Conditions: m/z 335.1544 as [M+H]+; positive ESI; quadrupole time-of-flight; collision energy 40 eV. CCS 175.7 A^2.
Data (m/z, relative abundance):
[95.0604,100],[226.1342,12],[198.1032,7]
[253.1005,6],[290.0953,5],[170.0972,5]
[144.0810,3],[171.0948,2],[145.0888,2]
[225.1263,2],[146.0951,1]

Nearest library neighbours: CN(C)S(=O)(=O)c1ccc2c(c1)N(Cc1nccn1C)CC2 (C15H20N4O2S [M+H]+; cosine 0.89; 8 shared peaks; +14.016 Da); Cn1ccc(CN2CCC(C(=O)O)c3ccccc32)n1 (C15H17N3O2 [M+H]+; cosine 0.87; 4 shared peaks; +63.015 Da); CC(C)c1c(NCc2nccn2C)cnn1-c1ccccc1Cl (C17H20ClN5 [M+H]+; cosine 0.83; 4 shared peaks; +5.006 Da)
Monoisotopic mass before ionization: 334.1463
Molecular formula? C16H22N4O2S
Please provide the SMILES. CN(C)S(=O)(=O)c1ccc2c(c1)N(Cc1nccn1C)CCC2
